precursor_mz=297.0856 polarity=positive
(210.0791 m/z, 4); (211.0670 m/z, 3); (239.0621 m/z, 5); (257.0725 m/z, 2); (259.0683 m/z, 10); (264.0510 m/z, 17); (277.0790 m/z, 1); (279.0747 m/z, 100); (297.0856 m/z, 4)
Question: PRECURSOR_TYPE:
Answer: [M+H]+
Question: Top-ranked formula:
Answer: C14H11F3N2O2
Question: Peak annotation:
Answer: 279.0747 C14H10F3N2O+, 264.0510 C13H7F3N2O+, 259.0683 C14H9F2N2O+, 239.0621 C14H8FN2O+, 210.0791 C13H10N2O+
Question: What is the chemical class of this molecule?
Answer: Trifluoromethylbenzenes
Question: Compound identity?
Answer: Flunixin
Question: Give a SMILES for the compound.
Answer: Cc1c(Nc2ncccc2C(=O)O)cccc1C(F)(F)F
Question: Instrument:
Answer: Orbitrap ID-X
Question: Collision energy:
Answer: NCE 45
